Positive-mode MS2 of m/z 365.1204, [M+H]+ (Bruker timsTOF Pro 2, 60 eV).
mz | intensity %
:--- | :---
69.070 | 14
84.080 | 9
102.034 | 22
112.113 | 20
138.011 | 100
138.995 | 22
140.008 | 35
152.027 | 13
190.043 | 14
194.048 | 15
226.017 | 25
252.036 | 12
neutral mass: 364.1125
precursor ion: C17H22ClN4OS+
fragments: 252.036 C11H11ClN3S+; 194.048 C9H9ClN3+; 190.043 C9H8N3S+; 112.113 C7H14N+; 84.080 C5H10N+; 69.070 C5H9+
formula: C17H21ClN4OS
rdbe: 9
groups: amide; thioether; benzene ring; aryl chloride
name: 2-{[5-(2-chlorophenyl)-4-methyl-4H-1,2,4-triazol-3-yl]sulfanyl}-N-cyclopentylpropanamide
smiles: CC(Sc1nnc(-c2ccccc2Cl)n1C)C(=O)NC1CCCC1
